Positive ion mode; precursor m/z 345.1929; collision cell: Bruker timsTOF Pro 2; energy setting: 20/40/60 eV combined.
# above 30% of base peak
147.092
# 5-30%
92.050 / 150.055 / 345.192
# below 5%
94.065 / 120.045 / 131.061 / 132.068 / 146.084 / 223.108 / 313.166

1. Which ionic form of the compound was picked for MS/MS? [M+H]+
2. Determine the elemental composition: C18H24N4O3
3. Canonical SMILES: COc1nc(C)ccc1C(=O)N1CC(OC)CC1c1nc(C)c(C)[nH]1
